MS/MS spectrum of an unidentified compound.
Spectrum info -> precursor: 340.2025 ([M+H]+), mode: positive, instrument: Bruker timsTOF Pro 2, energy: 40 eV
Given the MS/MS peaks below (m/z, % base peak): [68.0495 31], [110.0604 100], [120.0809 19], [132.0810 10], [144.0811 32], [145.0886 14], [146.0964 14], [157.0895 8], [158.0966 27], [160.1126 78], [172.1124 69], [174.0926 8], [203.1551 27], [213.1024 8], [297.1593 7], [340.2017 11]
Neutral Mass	339.1947
Fragments	203.1551 C13H19N2+, 172.1124 C12H14N+, 160.1126 C11H14N+, 158.0966 C11H12N+, 144.0811 C10H10N+, 120.0809 C8H10N+, 110.0604 C6H8NO+, 68.0495 C4H6N+
Formula	C20H25N3O2
Groups	amide, tertiary amine, benzene ring, piperidine
Smiles	Cc1ccc2c(c1)C1CN(C)CCC1N2C(=O)Cc1c(C)noc1C
